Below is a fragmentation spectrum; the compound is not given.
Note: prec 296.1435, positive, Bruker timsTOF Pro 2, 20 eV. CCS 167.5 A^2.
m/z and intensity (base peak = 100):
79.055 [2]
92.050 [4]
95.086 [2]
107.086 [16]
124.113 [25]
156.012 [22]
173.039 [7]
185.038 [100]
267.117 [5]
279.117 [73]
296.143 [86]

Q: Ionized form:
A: [M+H]+
Q: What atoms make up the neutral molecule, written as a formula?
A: C14H21N3O2S
Q: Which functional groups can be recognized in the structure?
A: primary amine; sulfonamide; pyridine; piperidine
Q: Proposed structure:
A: Cc1ccc(S(=O)(=O)N2CC3CCC2(CN)CC3)cn1
